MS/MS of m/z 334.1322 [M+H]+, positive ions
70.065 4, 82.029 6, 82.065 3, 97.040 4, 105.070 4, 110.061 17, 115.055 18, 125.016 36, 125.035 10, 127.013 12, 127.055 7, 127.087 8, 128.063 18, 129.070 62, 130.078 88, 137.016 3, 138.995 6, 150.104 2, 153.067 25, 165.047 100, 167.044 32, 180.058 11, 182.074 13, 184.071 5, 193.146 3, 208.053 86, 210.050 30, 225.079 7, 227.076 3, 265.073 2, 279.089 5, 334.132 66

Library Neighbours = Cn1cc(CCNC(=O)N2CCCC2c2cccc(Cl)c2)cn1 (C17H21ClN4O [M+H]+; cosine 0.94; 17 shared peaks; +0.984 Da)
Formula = C17H20ClN3O2
Precursor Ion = C17H21ClN3O2+
Diagnostic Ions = 125.016 = chlorobenzyl
Smiles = CCc1cc(CNC(=O)N2CCCC2c2cccc(Cl)c2)on1
Instrument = Bruker timsTOF Pro 2
Collision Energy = 20/40/60 eV combined
Ccs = 179.1
